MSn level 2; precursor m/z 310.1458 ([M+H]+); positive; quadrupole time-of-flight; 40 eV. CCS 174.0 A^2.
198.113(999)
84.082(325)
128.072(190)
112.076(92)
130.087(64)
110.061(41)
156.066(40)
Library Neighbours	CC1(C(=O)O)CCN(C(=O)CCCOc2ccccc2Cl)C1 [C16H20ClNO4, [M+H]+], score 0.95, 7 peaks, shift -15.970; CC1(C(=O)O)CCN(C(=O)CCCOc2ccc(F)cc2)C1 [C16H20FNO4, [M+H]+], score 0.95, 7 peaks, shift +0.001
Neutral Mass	309.1376
Formula	C16H20FNO4
Name	1-[4-(3-fluorophenoxy)butanoyl]-3-methylpyrrolidine-3-carboxylic acid
Smiles	CC1(C(=O)O)CCN(C(=O)CCCOc2cccc(F)c2)C1
